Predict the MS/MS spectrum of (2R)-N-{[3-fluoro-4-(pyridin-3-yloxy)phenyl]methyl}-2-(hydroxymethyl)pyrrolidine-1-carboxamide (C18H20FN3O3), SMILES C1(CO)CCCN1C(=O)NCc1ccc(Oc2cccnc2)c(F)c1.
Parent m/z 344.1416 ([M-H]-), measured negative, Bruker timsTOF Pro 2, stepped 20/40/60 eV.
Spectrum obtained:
+++ >30%:
243.058, 344.143
++ 5-30%:
94.030, 165.022, 188.051, 215.062
+ <5%:
136.023
Ion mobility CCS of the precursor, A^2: 188.5
